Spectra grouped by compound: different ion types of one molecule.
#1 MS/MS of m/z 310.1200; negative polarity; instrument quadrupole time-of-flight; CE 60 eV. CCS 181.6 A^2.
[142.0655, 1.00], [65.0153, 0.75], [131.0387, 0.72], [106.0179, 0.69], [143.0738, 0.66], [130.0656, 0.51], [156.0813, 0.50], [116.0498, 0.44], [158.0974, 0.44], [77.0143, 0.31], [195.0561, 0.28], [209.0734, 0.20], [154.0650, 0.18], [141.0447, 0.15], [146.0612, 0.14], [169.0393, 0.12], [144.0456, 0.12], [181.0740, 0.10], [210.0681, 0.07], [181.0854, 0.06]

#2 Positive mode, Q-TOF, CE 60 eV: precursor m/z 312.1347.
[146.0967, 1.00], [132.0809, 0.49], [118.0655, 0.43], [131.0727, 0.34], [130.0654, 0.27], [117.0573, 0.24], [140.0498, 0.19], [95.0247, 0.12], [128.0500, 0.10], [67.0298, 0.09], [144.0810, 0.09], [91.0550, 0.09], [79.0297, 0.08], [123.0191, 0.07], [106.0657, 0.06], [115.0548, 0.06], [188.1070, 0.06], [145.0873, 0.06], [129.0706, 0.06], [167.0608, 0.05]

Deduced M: 311.1273 from 310.1200 as [M-H]-, 311.1274 from 312.1347 as [M+H]+.
{"formula": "C17H17N3O3", "fragments": "from the [M+H]+ precursor, 146.0967 C10H12N+, 132.0809 C9H10N+, 131.0727 C9H9N+, 130.0654 C9H8N+, 118.0655 C8H8N+", "smiles": "CC1CCCN(C(=O)c2cnc(C(=O)O)cn2)c2ccccc21"}
